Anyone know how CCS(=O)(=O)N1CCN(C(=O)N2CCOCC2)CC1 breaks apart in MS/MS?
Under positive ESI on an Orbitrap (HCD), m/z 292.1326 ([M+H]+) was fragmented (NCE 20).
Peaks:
Peak  MZ  Rel. Int. [%]
1  70.028  5
2  114.055  100
3  179.085  37
4  292.133  30
